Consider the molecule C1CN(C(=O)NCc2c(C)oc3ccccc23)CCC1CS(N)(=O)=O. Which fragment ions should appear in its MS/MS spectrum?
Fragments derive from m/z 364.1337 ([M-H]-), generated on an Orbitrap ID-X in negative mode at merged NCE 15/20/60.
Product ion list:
41.998:3 44.998:11 61.970:8 63.962:2 78.973:16 79.981:44 160.076:2 161.080:2 177.070:100 317.150:3 364.134:9
